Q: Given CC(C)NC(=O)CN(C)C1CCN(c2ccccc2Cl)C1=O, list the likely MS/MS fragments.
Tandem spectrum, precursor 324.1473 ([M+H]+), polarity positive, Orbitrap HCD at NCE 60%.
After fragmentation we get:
57.0573 [45] <C3H7N+>, 70.0651 [300] <C4H8N+>, 72.0807 [1000] <C4H10N+>, 138.0105 [233] <C7H5ClN+>, 140.0262 [97] <C7H7ClN+>, 166.0419 [51] <C9H9ClN+>, 194.0369 [39] <C10H9ClNO+>, 209.0843 [93] <C11H14ClN2+>
